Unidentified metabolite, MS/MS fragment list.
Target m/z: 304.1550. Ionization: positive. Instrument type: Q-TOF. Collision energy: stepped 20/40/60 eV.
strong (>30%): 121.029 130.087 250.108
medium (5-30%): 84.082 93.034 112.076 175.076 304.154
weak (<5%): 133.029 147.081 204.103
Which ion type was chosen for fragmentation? [M+H]+. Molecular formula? C17H21NO4. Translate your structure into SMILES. CC1(C(=O)O)CCN(C(=O)c2ccccc2OCC2CC2)C1.
